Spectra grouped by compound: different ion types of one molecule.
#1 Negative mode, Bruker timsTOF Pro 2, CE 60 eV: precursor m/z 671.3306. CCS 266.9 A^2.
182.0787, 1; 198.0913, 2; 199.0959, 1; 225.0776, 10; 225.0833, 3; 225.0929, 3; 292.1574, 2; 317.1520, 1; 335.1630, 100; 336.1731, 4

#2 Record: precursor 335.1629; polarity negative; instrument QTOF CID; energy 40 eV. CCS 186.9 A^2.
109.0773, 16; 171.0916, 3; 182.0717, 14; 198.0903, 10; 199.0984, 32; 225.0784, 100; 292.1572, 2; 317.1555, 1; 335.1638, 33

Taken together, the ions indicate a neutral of 336.1689 from 671.3306 as [2M-H]-; 336.1702 from 335.1629 as [M-H]-.
1. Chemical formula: C18H20N6O
2. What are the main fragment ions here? from the [2M-H]- precursor, 335.1630 C18H19N6O-, 225.0776 C12H9N4O-
3. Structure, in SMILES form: c1(C)nn(C)c(C)c1C(=O)Nc1cccc(-c2nc(C3CC3)n[nH]2)c1
4. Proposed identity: N-[3-(3-cyclopropyl-1H-1,2,4-triazol-5-yl)phenyl]-1,3,5-trimethyl-1H-pyrazole-4-carboxamide
